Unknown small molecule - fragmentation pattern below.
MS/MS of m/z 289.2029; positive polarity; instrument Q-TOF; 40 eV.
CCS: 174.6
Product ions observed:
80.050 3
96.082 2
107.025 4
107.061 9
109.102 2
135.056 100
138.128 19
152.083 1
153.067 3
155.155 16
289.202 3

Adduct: [M+H]+
Precursor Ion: C16H25N4O+
Formula: C16H24N4O
Groups: amide; secondary amine; piperidine; pyrrolidine; imidazole
Smiles: CC1CC2(CCNCC2)CN1C(=O)c1c[nH]c(C2CC2)n1
